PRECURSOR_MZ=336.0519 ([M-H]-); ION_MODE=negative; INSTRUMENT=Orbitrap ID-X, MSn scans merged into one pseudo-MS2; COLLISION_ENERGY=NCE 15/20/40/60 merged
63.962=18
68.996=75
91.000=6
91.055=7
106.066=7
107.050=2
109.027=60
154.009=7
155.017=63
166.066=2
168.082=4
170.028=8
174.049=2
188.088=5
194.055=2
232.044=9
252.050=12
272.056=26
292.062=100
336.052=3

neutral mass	337.0596
formula	C13H14F3NO4S
precursor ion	C13H13F3NO4S-
neutral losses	CO2 (carbon dioxide) to 292.062
groups	carboxylic acid; sulfonamide; benzene ring; pyrrolidine; trifluoromethyl
smiles	Cc1cccc(S(=O)(=O)N2CCC(C(=O)O)(C(F)(F)F)C2)c1
